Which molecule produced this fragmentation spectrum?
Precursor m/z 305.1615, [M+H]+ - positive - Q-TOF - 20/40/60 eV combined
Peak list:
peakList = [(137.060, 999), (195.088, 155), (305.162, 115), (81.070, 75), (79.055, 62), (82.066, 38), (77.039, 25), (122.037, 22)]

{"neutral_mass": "304.1535", "formula": "C15H20N4O3", "rdbe": "8", "groups": "amide; alcohol; pyrrolidine; furan", "smiles": "CCc1oc(C(=O)N2CCC(O)(Cn3ccnn3)C2)cc1C"}
